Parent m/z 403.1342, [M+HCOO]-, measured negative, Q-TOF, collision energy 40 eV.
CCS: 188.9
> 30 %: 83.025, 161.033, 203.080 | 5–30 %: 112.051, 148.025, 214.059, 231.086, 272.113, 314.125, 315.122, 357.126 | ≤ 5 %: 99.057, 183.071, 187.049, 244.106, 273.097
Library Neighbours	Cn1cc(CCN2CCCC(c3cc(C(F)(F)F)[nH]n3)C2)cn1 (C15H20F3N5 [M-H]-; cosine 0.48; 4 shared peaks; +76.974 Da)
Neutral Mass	358.1365
Candidate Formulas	C14H17F3N6O2 (-1.4 ppm), C15H22N2O8 (-4.5 ppm), C14H23ClN6OS (+4.9 ppm), C12H22F3N4O3P (-6.0 ppm); 90 CHNOPSFCl formulas within 10 ppm
Formula	C14H17F3N6O2
Fragments	203.080 C9H10F3N2-, 161.033 C6H4F3N2-, 83.025 C3H3N2O-
Smiles	Cc1nc(CNC(=O)NCC2CCc3nc(C(F)(F)F)cn3C2)no1
